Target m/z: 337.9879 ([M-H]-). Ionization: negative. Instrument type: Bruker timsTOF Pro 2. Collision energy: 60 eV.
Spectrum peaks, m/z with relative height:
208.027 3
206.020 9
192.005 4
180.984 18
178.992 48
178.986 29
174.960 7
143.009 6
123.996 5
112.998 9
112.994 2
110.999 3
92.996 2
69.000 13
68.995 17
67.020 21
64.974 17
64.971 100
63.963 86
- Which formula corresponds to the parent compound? C12H9ClF3NO3S
- Substructure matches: sulfonamide; benzene ring; furan; trifluoromethyl; aryl chloride
- Output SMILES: O=S(=O)(NCc1ccco1)c1ccc(Cl)cc1C(F)(F)F
